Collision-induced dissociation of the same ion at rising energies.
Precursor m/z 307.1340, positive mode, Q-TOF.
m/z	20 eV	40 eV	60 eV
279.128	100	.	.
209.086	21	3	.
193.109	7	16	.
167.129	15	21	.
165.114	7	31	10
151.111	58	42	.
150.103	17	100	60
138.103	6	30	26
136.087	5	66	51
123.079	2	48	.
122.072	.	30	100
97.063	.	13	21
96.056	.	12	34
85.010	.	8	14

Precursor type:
[M+H]+
Formula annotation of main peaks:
193.109 C9H13N4O+, 167.129 C8H15N4+, 165.114 C8H13N4+, 150.103 C8H12N3+, 138.103 C7H12N3+, 136.087 C7H10N3+, 122.072 C6H8N3+, 96.056 C4H6N3+
Which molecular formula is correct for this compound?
C13H18N6OS
Canonical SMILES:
CCc1nnsc1C(=O)NCc1nnc2n1CCCCC2
